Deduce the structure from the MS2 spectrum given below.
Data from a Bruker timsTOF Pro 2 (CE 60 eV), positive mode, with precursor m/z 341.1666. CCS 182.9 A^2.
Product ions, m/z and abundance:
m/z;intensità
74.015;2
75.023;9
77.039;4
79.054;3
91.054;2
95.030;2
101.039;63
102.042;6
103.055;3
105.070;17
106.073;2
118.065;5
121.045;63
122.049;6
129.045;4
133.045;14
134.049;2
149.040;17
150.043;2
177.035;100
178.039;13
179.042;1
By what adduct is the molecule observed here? [M+H]+
Molecular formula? C20H21FN2O2
Candidate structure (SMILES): Cc1c(C(=O)NCc2ccccc2CN(C)C)oc2ccc(F)cc12
Best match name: N-({2-[(dimethylamino)methyl]phenyl}methyl)-5-fluoro-3-methyl-1-benzofuran-2-carboxamide
